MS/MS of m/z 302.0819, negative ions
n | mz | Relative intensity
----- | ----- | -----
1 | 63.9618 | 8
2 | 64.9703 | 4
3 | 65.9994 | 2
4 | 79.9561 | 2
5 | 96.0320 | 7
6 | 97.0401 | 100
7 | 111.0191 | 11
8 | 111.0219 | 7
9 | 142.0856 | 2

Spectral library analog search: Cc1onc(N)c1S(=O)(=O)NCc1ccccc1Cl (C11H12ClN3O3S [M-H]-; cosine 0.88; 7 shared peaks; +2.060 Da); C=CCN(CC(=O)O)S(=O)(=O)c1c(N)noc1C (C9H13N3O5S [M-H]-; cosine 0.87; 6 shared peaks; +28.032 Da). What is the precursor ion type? [M-H]-. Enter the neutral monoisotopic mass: 303.0889. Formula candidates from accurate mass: C11H17N3O5S (+0.9 ppm), C8H18FN3O6S (-2.8 ppm), C12H19ClN3O2P (-3.8 ppm), C9H22NO6PS (-4.5 ppm), C15H9N7O (+7.6 ppm); 54 CHNOPSFCl formulas within 10 ppm. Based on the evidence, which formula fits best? C11H17N3O5S. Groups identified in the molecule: carboxylic acid; sulfonamide; pyrrolidine. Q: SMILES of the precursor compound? Cc1onc(N)c1S(=O)(=O)N1C(C(=O)O)CCC1(C)C. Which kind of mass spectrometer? Bruker timsTOF Pro 2. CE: 60 eV. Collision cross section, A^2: 161.7.
